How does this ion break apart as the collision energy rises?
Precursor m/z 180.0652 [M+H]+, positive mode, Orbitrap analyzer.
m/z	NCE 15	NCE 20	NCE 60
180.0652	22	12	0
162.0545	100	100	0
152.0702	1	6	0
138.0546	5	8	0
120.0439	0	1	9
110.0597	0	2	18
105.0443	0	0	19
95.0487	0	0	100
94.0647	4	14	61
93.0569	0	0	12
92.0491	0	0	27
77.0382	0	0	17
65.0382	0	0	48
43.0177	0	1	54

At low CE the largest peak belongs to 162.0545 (C9H8NO2+); by high CE, 95.0487 (C6H7O+) is largest.
fragments	162.0545 C9H8NO2+, 110.0597 C6H8NO+, 95.0487 C6H7O+, 94.0647 C6H8N+, 93.0569 C6H7N+, 92.0491 C6H6N+, 77.0382 C6H5+, 43.0177 C2H3O+
formula	C9H9NO3
smiles	CC(=O)Nc1cccc(C(=O)O)c1
name	3-Acetamidobenzoic acid
